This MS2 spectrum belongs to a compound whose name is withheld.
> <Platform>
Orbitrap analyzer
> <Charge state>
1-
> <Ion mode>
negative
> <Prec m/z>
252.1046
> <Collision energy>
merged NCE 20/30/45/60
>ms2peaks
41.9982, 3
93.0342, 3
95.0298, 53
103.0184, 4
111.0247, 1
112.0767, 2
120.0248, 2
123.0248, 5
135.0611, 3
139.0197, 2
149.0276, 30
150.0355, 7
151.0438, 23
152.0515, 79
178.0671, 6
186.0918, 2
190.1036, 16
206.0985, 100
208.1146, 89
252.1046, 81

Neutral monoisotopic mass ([M-H]-): 252.1046 + 1.0073 = 253.1119 Da
Within 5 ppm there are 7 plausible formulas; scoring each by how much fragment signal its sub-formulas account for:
C6H16FN7OS -0.9 ppm, 16%
C13H16FNO3 +1.8 ppm, 100%
C10H21Cl2N3 +2.5 ppm, 0%
C11H18F3NS +2.7 ppm, 12%
C10H17F2NO4 -2.7 ppm, 22%
C13H16FNO3 explains m/z 206.0985 as C12H13FNO-, a fragment for which C10H17F2NO4 has no subformula.
C13H16FNO3 accounts for the largest share of fragment intensity and is selected (+1.8 ppm, RDBE 6).
How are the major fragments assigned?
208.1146 C12H15FNO-, loss of carbon dioxide (CO2)
206.0985 C12H13FNO-, loss of formic acid (or H2O + CO) (CH2O2)
190.1036 C12H13FN-, loss of CH2O3
178.0671 C10H9FNO-, loss of C3H6O2
152.0515 C8H7FNO-, loss of C5H8O2
151.0438 C8H6FNO-, loss of C5H9O2
123.0248 C7H4FO-, loss of C6H11NO2
103.0184 C7H3O-, loss of C6H12FNO2
95.0298 C6H4F-, loss of C7H11NO3
Formula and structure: C13H16FNO3; CCC(C)N(CC(=O)O)C(=O)c1ccc(F)cc1
